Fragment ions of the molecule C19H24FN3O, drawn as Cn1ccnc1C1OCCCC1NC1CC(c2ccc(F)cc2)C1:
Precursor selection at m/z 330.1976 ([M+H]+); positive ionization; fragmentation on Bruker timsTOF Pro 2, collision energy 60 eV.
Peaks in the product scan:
strong (>30%): 109.046 [C7H6F+] 96.069 [C5H8N2+] 95.061
medium (5-30%): 149.077 [C10H10F+] 137.072 [C7H9N2O+] 134.053 [C9H7F+] 128.063 123.057 [C6H7N2O+]
Ion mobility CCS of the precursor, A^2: 179.6
